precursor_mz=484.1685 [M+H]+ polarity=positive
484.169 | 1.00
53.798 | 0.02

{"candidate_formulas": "C19H37Cl2F2NO2S2 (+0.3 ppm), C28H25N3O3S (-0.9 ppm), C19H25F4N3O7 (-3.4 ppm), C14H26ClN9O8 (+4.0 ppm), C16H28ClF5N5O2P (+4.7 ppm); 159 CHNOPSFCl formulas within 5 ppm", "formula": "C28H25N3O3S", "instrument": "Orbitrap ID-X", "collision_energy": "NCE 20%"}
